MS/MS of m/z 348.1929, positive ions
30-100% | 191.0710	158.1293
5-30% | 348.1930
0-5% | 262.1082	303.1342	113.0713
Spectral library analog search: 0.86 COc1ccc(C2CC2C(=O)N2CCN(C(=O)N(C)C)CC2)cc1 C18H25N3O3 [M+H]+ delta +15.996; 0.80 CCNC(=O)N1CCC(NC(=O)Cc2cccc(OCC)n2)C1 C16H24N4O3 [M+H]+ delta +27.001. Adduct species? [M+H]+. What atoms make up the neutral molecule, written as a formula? C18H25N3O4. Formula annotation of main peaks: 191.0710 C11H11O3+; 158.1293 C7H16N3O+. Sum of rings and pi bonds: 8. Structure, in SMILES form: CN(C)C(=O)N1CCN(C(=O)c2ccc3c(c2O)OC(C)(C)C3)CC1. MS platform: Bruker timsTOF Pro 2. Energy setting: 20 eV. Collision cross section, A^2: 187.0.
